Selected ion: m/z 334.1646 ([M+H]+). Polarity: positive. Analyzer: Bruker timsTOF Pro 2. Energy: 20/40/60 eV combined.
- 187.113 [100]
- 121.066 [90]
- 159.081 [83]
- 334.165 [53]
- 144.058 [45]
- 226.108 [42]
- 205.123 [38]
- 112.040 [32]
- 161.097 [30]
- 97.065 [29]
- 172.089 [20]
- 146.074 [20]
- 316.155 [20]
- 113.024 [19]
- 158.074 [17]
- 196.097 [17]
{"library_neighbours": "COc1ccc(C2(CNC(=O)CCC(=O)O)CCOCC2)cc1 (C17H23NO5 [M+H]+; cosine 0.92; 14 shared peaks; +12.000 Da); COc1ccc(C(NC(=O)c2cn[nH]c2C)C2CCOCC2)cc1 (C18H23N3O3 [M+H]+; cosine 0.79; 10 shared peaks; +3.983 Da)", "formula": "C18H23NO5", "precursor_ion": "C18H24NO5+", "fragments": "226.108 C11H16NO4+; 205.123 C13H17O2+; 187.113 C13H15O+; 161.097 C11H13O+; 159.081 C11H11O+; 144.058 C10H8O+; 121.066 C8H9O+; 112.040 C5H6NO2+", "smiles": "c1(C2(CNC(=O)C3CC3C(=O)O)CCOCC2)ccc(OC)cc1"}
